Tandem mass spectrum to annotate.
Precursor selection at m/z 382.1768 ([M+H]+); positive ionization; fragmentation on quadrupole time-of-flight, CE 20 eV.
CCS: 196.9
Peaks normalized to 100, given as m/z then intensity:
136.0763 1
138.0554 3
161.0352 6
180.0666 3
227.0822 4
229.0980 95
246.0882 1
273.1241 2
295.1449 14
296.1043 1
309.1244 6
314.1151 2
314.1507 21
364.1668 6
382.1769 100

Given [M+H]+, one obtains M = 382.1768 - 1.0073 = 381.1695 Da.
We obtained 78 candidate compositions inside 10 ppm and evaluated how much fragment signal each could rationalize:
C12H25FN7O4P +1.5 ppm, 97%
C21H23N3O4 +1.8 ppm, 100%
C11H21F2N9O4 +2.8 ppm, 96%
C16H24ClN7O2 +4.0 ppm, 97%
C15H24N7O3P +4.5 ppm, 99%
Looks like C21H23N3O4 is the answer: fragments fit, +1.8 ppm, RDBE 12.
Assigned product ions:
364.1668 C21H22N3O3+, loss of water (H2O)
314.1507 C17H20N3O3+, loss of C4H4O
309.1244 C18H17N2O3+, loss of C3H7NO
229.0980 C13H13N2O2+, loss of C8H11NO2
227.0822 C13H11N2O2+, loss of C8H13NO2
180.0666 C9H10NO3+, loss of C12H14N2O
161.0352 C8H5N2O2+, loss of C13H19NO2
138.0554 C7H8NO2+, loss of C14H16N2O2
Cleaved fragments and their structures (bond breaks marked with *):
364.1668 *CCN(CC(*)c1ccco1)C(=O)c1ccc2c(c1)[nH]c(=O)n2C1CCCC1
314.1507 *C1CN(C(=O)c2ccc3c(c2)[nH]c(=O)n3C2CCCC2)CCO1
229.0980 *C(=O)c1ccc2c(c1)[nH]c(=O)n2C1CCCC1
227.0822 *C(=O)c1ccc2c(c1)[nH]c(=O)n2C1CCCC1
Hit: 1-cyclopentyl-5-[2-(furan-2-yl)morpholine-4-carbonyl]-2,3-dihydro-1H-1,3-benzodiazol-2-one, C21H23N3O4, C(=O)(c1ccc2c(c1)[nH]c(=O)n2C1CCCC1)N1CCOC(c2ccco2)C1
